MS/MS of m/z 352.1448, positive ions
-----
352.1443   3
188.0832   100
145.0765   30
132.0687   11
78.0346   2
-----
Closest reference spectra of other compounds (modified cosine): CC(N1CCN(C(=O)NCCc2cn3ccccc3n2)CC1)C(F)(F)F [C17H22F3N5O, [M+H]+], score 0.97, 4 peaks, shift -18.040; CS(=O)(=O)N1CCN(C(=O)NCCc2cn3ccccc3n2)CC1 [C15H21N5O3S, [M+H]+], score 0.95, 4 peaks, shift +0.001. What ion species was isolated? [M+H]+. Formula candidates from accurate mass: C11H24ClF2N3O5 (+0.8 ppm), C16H27Cl2NO3 (+2.1 ppm), C15H21N5O3S (+2.9 ppm), C12H19F2N5O5 (+6.0 ppm), C15H18FN5O4 (+9.2 ppm); 65 CHNOPSFCl formulas within 10 ppm. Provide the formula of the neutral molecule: C15H21N5O3S. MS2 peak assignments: 188.0832 C10H10N3O+, 145.0765 C9H9N2+, 132.0687 C8H8N2+. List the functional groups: sulfonamide; urea; pyridine; pyrrolidine; imidazole. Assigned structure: CS(=O)(=O)NC1CCN(C(=O)NCCc2cn3ccccc3n2)C1. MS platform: Bruker timsTOF Pro 2. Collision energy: 20/40/60 eV combined. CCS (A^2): 174.6.
